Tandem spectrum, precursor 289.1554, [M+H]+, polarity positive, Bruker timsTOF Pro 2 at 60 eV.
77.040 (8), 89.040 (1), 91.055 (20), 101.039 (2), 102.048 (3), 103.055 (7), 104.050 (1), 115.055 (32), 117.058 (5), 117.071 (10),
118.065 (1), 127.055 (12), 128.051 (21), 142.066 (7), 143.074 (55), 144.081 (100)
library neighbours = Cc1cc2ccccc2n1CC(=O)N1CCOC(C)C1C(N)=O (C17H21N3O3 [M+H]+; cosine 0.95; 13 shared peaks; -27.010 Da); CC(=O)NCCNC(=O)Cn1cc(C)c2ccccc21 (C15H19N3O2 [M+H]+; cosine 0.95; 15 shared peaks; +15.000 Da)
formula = C16H20N2O3
precursor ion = C16H21N2O3+
diagnostic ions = 77.040 = phenyl
groups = ester; amide; methoxy; benzene ring; indole
smiles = COC(=O)C(C)(C)NC(=O)Cn1cc(C)c2ccccc21
